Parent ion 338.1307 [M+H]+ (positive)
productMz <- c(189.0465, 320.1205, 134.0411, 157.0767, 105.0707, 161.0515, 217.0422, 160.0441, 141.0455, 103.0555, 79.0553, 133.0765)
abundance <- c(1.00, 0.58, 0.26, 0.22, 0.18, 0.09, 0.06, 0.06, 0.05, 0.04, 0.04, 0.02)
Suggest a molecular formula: C19H16FN3O2. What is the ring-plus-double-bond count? 13. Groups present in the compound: amide, benzene ring, aryl fluoride. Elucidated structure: CCc1ccc(NC(=O)c2nn(-c3ccc(F)cc3)ccc2=O)cc1. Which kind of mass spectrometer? Bruker timsTOF Pro 2. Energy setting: 40 eV. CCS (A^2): 184.4.
